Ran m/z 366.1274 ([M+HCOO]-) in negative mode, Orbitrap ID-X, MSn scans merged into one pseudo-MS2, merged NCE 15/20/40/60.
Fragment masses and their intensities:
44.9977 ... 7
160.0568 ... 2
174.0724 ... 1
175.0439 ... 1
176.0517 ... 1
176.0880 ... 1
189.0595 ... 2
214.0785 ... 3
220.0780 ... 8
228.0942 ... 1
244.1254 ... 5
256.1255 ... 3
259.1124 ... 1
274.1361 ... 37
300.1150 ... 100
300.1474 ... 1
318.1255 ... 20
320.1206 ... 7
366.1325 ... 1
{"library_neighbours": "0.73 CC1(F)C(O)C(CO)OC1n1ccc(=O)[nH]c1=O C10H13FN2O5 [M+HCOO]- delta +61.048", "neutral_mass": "321.1289", "candidate_formulas": "C11H23N5O2S2 (-0.4 ppm), C16H17F2N3O2 (+1.0 ppm), C12H24N3O3PS (+5.0 ppm); 22 CHNOPSFCl formulas within 5 ppm", "formula": "C16H17F2N3O2", "rdbe": "9", "smiles": "Cn1cc(NC(=O)C2(c3ccc(F)cc3F)CCOCC2)cn1", "name": "4-(2,4-difluorophenyl)-N-(1-methyl-1H-pyrazol-4-yl)oxane-4-carboxamide"}
